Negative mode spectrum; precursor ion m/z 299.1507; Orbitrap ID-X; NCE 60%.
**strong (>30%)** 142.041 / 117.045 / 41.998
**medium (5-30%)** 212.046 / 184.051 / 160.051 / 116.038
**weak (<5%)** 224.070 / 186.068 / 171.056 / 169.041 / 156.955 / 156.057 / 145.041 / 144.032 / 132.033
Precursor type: [M-H]-. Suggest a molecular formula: C16H20N4O2. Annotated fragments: 212.046 C11H6N3O2-, 184.051 C10H6N3O-, 160.051 C8H6N3O-, 142.041 C8H4N3-, 117.045 C7H5N2-, 116.038 C7H4N2-, 41.998 CNO-. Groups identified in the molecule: amide; lactam; pyridine; piperazine. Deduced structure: CC(C)CC1C(=O)NCCN1C(=O)c1cc2cnccc2[nH]1.
